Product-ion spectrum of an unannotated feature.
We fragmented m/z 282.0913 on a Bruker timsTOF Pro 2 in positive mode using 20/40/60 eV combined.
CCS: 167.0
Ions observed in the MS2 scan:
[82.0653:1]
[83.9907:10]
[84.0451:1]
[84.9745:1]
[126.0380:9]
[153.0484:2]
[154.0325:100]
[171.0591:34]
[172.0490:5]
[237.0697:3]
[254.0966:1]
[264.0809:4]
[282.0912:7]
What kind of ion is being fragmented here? [M+H]+. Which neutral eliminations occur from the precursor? H2O (water) to 264.0809. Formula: C12H15N3O3S. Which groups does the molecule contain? amide; imide; thiazole. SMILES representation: n1c(C(=O)NC2CCC(=O)NC2=O)csc1C(C)C.
